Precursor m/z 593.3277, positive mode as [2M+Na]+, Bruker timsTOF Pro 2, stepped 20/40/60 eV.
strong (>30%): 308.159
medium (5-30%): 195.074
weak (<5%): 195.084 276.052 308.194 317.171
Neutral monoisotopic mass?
285.1689
MolecularFormula:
C13H23N3O4
Precursor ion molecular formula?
C26H46N6NaO8+
Identify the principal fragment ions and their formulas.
308.159 C13H23N3NaO4+
Total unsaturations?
4
Inferred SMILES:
C(N)(=O)N1CCCC(C(=O)NC(CC(C)C)C(=O)O)C1
Common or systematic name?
(2R)-2-[(1-carbamoylpiperidin-3-yl)formamido]-4-methylpentanoic acid
